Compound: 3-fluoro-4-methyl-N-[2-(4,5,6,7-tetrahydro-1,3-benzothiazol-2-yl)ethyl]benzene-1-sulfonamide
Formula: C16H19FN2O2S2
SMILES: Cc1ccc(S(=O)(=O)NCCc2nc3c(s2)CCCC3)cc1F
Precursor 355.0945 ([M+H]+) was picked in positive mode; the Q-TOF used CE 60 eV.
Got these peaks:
ABUNDANT: [109.045 [C7H6F+],138.038,153.061 [C8H11NS+],166.069]
LESS ABUNDANT: [77.039 [C6H5+],79.055,83.030,85.011,113.042 [C6H9S+],125.030 [C6H7NS+],126.037 [C6H8NS+],152.053 [C8H10NS+],154.067]
LOW ABUNDANCE: [70.995,111.026 [C6H7S+],137.051]
CCS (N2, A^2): 180.7
